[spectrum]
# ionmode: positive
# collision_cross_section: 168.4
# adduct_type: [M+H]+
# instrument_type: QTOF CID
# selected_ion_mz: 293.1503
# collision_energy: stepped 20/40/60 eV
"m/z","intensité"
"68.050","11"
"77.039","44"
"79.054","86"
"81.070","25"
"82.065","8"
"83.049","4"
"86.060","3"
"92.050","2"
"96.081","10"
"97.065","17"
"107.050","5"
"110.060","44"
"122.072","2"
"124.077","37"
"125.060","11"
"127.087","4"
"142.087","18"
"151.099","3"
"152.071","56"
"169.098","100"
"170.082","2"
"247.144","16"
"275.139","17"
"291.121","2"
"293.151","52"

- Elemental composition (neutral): C15H20N2O4
- Which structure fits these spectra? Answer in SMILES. Cc1noc(C)c1CCC(=O)NC1CC(C(=O)O)C2CC12
